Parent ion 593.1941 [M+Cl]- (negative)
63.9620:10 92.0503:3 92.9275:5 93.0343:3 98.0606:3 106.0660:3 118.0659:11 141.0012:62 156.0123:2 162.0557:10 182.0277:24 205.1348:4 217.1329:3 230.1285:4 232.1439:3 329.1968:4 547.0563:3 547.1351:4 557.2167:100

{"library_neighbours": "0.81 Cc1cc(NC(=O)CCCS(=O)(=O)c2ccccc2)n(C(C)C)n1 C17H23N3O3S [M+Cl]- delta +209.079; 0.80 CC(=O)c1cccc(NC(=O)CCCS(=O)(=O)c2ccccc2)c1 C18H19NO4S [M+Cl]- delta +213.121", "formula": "C26H34N6O6S", "fragments": "557.2167 C26H33N6O6S-, 162.0557 C9H8NO2-, 141.0012 C6H5O2S-, 118.0659 C8H8N-, 63.9620 O2S-", "groups": "carboxylic acid, amide, sulfonamide, guanidine, benzene ring, pyrrolidine", "smiles": "NC(N)=NCCCCC(=O)Nc1ccc(CC(NC(=O)C2CCCN2S(=O)(=O)c2ccccc2)C(=O)O)cc1", "instrument": "Orbitrap ID-X", "collision_energy": "NCE 15/20/60 merged"}
